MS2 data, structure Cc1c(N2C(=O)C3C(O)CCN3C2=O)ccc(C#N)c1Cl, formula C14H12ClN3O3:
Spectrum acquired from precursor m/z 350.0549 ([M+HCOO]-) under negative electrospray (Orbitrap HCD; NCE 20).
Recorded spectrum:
strong (>30%): 44.998 248.022 [C11H7ClN3O2-] 286.038 [C14H9ClN3O2-]
medium (5-30%): 260.059 [C13H11ClN3O-] 304.048 [C14H11ClN3O3-]
weak (<5%): 156.057
